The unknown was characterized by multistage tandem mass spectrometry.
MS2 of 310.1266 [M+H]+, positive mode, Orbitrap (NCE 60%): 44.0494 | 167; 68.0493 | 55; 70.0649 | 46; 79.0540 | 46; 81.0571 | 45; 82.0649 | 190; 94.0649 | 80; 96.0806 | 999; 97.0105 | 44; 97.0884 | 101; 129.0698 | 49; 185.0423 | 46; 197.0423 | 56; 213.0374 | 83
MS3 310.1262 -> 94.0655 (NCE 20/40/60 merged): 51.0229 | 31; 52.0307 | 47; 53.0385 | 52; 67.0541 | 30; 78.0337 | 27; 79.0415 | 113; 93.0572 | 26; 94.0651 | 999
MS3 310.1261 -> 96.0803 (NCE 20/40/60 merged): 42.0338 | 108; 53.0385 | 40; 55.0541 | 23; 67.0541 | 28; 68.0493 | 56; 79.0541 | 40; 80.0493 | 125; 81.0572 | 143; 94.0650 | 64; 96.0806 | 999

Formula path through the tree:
C19H20NOS+ -(C13H12OS)-> C6H8N+
C19H20NOS+ -(C13H10OS)-> C6H10N+
{"formula": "C19H19NOS", "class": "Cycloheptathiophenes", "name": "ketotifen", "smiles": "C1C(=O)c2sccc2C(=C2CCN(C)CC2)c2ccccc21"}
